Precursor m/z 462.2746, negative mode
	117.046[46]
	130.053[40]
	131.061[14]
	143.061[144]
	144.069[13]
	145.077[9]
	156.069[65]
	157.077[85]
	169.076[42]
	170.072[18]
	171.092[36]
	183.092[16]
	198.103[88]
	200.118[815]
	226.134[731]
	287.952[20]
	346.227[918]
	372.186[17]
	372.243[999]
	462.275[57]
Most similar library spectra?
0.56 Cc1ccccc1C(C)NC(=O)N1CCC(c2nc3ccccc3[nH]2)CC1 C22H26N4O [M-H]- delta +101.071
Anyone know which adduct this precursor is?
[M-H]-
Formula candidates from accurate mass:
C17H39F2N5O7 (+0.3 ppm), C23H37F4N3O2 (-0.7 ppm), C18H35F2N9O3 (-2.6 ppm), C28H37N3O3 (-3.5 ppm); 36 CHNOPSFCl formulas within 5 ppm
MolecularFormula:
C28H37N3O3
Ontology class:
Benzimidazoles
Which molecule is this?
Bilastine
Give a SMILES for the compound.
CCOCCn1c(C2CCN(CCc3ccc(C(C)(C)C(=O)O)cc3)CC2)nc2ccccc21
Instrument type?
Orbitrap ID-X, MSn scans merged into one pseudo-MS2
Energy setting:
stepped or merged NCE 20/30/40/60
